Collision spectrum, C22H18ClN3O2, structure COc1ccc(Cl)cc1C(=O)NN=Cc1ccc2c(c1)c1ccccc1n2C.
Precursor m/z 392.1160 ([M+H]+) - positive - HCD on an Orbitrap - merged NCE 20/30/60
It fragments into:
392.1157 (100) C22H19ClN3O2+; 169.0050 (93) C8H6ClO2+; 207.0916 (63) C14H11N2+; 180.0808 (60) C13H10N+; 198.0913 (27); 192.0682 (9) C13H8N2+; 211.0269 (8) C9H8ClN2O2+; 186.0316 (7) C8H9ClNO2+; 152.0620 (6); 153.0698 (6); 184.0757 (5); 139.0057 (3); 125.9866 (3) C6H3ClO+; 206.0838 (2) C14H10N2+
